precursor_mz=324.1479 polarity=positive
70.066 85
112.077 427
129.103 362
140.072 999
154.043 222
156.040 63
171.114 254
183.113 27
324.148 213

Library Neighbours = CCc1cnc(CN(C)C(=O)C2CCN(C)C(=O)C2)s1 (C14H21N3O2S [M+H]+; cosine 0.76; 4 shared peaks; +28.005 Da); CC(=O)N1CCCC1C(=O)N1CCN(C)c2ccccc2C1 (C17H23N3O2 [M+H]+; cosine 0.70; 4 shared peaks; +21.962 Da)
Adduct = [M+H]+
Neutral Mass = 323.1401
Candidate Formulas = C16H22ClN3O2 (+1.8 ppm), C14H18FN5O3 (+3.9 ppm), C11H22FN5O3S (-6.5 ppm), C14H21ClF3N3 (+9.3 ppm); 35 CHNOPSFCl formulas within 10 ppm
Formula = C16H22ClN3O2
Precursor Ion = C16H23ClN3O2+
Name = 1-{3-[(3-chloro-4-methylphenyl)amino]propanoyl}-N-methylpyrrolidine-2-carboxamide
Smiles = CNC(=O)C1CCCN1C(=O)CCNc1ccc(C)c(Cl)c1
Instrument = Bruker timsTOF Pro 2
Collision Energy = 20 eV
Ccs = 177.2
